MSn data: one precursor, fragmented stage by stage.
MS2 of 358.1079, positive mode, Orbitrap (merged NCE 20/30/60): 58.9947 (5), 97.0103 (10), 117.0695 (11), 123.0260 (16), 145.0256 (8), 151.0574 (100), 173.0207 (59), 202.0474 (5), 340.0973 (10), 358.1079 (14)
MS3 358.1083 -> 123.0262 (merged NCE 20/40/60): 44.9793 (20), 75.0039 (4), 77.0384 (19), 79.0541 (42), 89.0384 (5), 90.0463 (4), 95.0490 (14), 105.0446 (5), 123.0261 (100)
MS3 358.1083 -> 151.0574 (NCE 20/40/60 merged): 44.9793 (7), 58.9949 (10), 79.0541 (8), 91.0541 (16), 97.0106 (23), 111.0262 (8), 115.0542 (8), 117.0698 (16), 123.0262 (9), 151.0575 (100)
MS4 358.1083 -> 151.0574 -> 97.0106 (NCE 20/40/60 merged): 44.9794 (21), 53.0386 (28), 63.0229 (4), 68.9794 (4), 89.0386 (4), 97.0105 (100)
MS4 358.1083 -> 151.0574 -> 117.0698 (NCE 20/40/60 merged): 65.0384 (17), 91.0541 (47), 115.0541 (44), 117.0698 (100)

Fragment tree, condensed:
C17H19F3NO2S+ -(C10H12F3NO2)-> C7H7S+
C17H19F3NO2S+ -(C8H8F3NO2)-> C9H11S+ -(C4H6)-> C5H5S+
C17H19F3NO2S+ -(C8H8F3NO2)-> C9H11S+ -(H2S)-> C9H9+
1. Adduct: [M+H]+
2. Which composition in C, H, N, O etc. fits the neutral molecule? C17H18F3NO2S
3. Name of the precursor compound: N-[5-hydroxy-3-(thiophen-3-yl)pentyl]-3-(trifluoromethyl)benzamide
4. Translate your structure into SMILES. O=C(NCCC(CCO)c1ccsc1)c1cccc(C(F)(F)F)c1
